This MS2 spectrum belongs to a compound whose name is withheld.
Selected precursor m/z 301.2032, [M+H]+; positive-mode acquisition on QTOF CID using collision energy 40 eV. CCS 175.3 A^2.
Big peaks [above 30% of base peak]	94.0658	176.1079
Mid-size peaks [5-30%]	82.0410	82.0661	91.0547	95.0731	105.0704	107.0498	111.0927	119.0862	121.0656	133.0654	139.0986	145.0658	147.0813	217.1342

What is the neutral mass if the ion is [M+H]+? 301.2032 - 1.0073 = 300.1959 Da.
Candidates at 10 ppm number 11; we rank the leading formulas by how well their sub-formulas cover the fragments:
C17H24N4O +3.0 ppm, 100%
C10H21FN10 +8.2 ppm, 89%
C14H25FN4O2 -0.8 ppm, 55%
C15H29N2O2P -2.5 ppm, 55%
C14H28N4OS -8.2 ppm, 55%
In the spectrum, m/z 107.0498 is attributed to C7H7O+ from C17H24N4O, which C10H21FN10 cannot reproduce.
Most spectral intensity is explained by C17H24N4O; it sits at +3.0 ppm with RDBE 8.
Sub-formulas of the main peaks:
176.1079 C11H14NO+, loss of C6H11N3
147.0813 C10H11O+, loss of C7H14N4
139.0986 C6H11N4+, loss of C11H14O
121.0656 C8H9O+, loss of C9H16N4
107.0498 C7H7O+, loss of C10H18N4
95.0731 C6H9N+, loss of C11H16N3O
94.0658 C6H8N+, loss of C11H17N3O
91.0547 C7H7+, loss of C10H18N4O; benzyl/tropylium
82.0410 C3H4N3+, loss of C14H21NO
Assign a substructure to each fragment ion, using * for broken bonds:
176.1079 *CN1Cc2ccccc2OCC1C
147.0813 *Cc1ccccc1OCC(*)C
121.0656 *COc1ccccc1C*
91.0547 *Cc1ccccc1*
Answer: C17H24N4O, CC1COc2ccccc2CN1Cc1cn(C(C)(C)C)nn1
Without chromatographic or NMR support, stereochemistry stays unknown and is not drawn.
